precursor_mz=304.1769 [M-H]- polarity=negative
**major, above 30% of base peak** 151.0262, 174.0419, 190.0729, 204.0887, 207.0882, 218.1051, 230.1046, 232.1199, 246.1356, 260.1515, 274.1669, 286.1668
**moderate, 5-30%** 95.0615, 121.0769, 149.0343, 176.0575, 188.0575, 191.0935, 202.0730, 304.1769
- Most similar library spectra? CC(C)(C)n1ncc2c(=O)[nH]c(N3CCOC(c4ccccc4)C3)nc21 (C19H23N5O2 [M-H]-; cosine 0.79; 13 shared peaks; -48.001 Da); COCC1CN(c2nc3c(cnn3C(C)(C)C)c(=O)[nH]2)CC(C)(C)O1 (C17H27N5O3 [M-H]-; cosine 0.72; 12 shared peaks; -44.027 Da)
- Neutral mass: 305.1852
- Formulas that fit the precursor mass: C15H31NOS2 (-1.7 ppm), C15H23N5O2 (-3.3 ppm), C13H28N3O3P (-8.7 ppm), C10H23N7O4 (+9.9 ppm); 12 CHNOPSFCl formulas within 10 ppm
- Composition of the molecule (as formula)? C15H23N5O2
- Determine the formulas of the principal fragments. 286.1668 C15H20N5O-; 260.1515 C13H18N5O-; 246.1356 C12H16N5O-; 232.1199 C11H14N5O-; 230.1046 C11H12N5O-; 204.0887 C9H10N5O-; 190.0729 C8H8N5O-; 174.0419 C7H4N5O-
- What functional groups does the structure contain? morpholine, pyrazole, pyrimidine
- Propose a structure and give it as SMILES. CC1(C)CN(c2nc3c(cnn3C(C)(C)C)c(=O)[nH]2)CCO1
- Instrument: Bruker timsTOF Pro 2
- Energy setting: 40 eV
- CCS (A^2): 178.7
